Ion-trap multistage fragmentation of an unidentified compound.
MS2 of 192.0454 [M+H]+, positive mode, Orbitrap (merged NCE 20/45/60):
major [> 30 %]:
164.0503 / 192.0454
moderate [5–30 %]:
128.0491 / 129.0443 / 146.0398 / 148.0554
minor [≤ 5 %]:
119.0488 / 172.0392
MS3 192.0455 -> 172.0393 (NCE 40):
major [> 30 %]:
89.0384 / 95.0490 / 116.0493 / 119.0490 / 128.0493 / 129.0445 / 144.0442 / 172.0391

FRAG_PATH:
C10H7FNO2+ -(FH)-> C10H6NO2+
1. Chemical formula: C10H6FNO2
2. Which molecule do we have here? 8-Fluoroquinoline-3-carboxylic acid
3. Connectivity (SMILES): O=C(O)c1cnc2c(F)cccc2c1
